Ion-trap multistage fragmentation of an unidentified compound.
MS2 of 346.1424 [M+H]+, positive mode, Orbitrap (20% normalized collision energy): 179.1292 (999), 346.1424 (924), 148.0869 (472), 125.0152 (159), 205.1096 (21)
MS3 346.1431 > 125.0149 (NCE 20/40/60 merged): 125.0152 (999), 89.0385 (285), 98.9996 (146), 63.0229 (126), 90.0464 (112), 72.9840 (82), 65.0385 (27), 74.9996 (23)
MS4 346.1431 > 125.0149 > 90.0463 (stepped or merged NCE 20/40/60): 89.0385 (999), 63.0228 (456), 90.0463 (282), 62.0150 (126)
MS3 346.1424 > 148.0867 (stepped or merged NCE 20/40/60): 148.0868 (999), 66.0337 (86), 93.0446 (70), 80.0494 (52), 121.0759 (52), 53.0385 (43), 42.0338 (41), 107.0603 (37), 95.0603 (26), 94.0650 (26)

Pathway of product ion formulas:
C17H21ClN5O+ -(C10H15N5O)-> C7H6Cl+ -(Cl)-> C7H6+
C17H21ClN5O+ -(C9H11ClN2O)-> C8H10N3+
formula	C17H20ClN5O
smiles	Cc1ccc(N2CC(N(C)C(=O)NCc3ccc(Cl)cc3)C2)nn1
